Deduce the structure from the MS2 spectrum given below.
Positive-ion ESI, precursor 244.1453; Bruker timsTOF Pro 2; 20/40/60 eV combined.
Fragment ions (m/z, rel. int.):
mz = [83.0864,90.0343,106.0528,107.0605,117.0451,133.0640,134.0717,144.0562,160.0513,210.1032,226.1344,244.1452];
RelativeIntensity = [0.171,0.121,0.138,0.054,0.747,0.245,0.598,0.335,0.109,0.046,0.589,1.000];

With [M+H]+ as the ion type, we get M = 244.1453 - 1.0073 = 243.1380.
8 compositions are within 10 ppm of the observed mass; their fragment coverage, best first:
C14H17N3O +3.5 ppm, 93%
C7H14FN9 +9.9 ppm, 47%
C11H18FN3O2 -1.2 ppm, 6%
Anyone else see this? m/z 226.1344 fits C14H16N3+ from C14H17N3O but nothing from C7H14FN9.
Record: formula C14H17N3O; mass accuracy +3.5 ppm; RDBE 8; chosen by fragment support.
Taking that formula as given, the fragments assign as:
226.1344 C14H16N3+, loss of water (H2O)
160.0513 C8H6N3O+, loss of C6H12
144.0562 C8H6N3+, loss of C6H12O
134.0717 C7H8N3+, loss of C7H10O
117.0451 C7H5N2+, loss of C7H13NO
90.0343 C6H4N+, loss of C8H14N2O
83.0864 C6H11+, loss of C8H7N3O
Cleaved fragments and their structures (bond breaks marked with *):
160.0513 *C(=O)Nc1cc2cc[nH]c2cn1
134.0717 *Nc1cc2cc[nH]c2cn1
117.0451 *c1cc2cc[nH]c2cn1
83.0864 *C(C)CC(=C)C
Our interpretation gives 2,4-dimethyl-N-{1H-pyrrolo[2,3-c]pyridin-5-yl}pent-4-enamide (C14H17N3O): C=C(C)CC(C)C(=O)Nc1cc2cc[nH]c2cn1
